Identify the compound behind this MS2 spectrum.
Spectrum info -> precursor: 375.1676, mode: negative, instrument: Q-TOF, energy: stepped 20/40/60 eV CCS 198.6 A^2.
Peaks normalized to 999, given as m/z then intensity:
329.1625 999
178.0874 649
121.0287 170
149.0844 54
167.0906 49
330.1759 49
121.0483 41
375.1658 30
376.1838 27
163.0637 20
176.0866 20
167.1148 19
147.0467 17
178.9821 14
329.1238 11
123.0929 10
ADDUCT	[M+HCOO]-
NEUTRAL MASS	330.1692
NEUTRAL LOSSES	CH2O2 (formic acid from the adduct) to 329.1625
FORMULA	C17H22N4O3
GROUPS	methoxy, urea, benzene ring, pyrazole
SMILES	O1CC(NC(=O)NC(C)c2cnn(C)c2)Cc2ccc(OC)cc21
